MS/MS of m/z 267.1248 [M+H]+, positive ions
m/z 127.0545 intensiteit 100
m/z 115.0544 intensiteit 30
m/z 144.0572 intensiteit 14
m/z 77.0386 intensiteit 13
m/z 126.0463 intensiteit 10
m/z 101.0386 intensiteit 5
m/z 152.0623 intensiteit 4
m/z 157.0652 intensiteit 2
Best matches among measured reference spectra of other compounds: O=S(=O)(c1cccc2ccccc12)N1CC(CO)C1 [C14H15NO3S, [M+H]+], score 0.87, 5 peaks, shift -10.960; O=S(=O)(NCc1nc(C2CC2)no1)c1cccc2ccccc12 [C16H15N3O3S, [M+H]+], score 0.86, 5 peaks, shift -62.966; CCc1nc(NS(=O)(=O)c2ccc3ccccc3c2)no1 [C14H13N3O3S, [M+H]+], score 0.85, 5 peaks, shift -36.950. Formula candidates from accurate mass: C15H14N4O (+2.9 ppm), C7H18N6O3S (+5.3 ppm), C12H20F2O2S (+8.7 ppm); 19 CHNOPSFCl formulas within 10 ppm. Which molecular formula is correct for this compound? C15H14N4O. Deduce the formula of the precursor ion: C15H15N4O+. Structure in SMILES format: c1ccc2cc(OCc3nnnn3C3CC3)ccc2c1. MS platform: Bruker timsTOF Pro 2. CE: 60 eV. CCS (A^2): 164.9.
